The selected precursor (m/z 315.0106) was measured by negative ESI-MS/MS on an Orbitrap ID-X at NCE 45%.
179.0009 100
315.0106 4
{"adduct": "[M-H]-", "candidate_formulas": "C14H9ClN4OS (-2.2 ppm), C14H15Cl2O2P (-2.5 ppm), C11H15ClF2O2S2 (+2.8 ppm); 46 CHNOPSFCl formulas within 5 ppm", "formula": "C14H9ClN4OS", "smiles": "Clc1ccc(C(=O)Nc2nnc(-c3cccnc3)s2)cc1"}
